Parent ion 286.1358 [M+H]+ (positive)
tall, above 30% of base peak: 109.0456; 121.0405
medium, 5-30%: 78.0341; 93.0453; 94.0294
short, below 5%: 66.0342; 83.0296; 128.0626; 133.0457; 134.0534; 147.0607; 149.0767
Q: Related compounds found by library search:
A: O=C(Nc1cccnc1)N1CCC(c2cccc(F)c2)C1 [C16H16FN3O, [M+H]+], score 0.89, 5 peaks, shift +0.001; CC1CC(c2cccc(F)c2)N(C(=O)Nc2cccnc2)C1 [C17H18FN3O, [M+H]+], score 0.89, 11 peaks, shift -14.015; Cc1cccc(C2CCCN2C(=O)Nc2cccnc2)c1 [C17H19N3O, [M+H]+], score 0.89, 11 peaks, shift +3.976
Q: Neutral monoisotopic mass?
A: 285.1277
Q: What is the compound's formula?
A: C16H16FN3O
Q: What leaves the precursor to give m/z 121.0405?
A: C10H12FN
Q: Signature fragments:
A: 109.0456 = fluorobenzyl
Q: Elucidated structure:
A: n1cccc(NC(=O)N2CCCC2c2ccc(F)cc2)c1
Q: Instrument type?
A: Bruker timsTOF Pro 2
Q: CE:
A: 60 eV
Q: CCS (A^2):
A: 167.2
